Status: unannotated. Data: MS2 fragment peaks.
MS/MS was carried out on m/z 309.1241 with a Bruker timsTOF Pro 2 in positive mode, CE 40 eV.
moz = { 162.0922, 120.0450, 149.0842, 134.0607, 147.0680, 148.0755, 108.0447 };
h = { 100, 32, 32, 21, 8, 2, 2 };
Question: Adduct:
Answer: [M+H-NH3]+
Question: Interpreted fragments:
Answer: 162.0922 C10H12NO+, 149.0842 C9H11NO+, 120.0450 C7H6NO+
Question: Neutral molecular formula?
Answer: C18H19N3O3
Question: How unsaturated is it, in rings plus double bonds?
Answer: 11
Question: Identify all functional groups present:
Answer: amide; aniline nitrogen; benzene ring
Question: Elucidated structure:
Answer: CC1CN(CC(=O)Nc2ccccc2C(N)=O)c2ccccc2O1
